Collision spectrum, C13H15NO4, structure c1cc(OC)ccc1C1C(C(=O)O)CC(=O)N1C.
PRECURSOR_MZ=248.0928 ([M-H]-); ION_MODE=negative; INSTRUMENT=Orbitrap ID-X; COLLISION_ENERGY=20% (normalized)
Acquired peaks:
mz = [57.0341, 132.0576, 147.0810, 248.0922]
ab = [5, 99, 67, 100]
